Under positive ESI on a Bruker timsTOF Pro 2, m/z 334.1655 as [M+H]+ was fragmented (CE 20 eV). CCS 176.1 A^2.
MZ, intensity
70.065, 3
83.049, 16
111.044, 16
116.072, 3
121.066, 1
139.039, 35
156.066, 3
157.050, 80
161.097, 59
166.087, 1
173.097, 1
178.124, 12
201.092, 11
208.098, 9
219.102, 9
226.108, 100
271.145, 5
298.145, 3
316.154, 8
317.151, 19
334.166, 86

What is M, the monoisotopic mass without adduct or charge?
333.1576
For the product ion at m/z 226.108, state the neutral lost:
C7H8O
Hallmark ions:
70.065 = pyrrolinium (proline/pyrrolidine immonium)
Formula:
C18H23NO5
Note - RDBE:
8
Annotated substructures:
amide, alcohol, methoxy, benzene ring, pyrrolidine
Propose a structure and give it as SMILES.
COc1ccc(C2CCCN2C(=O)C2=CC(O)C(O)C(O)C2)cc1
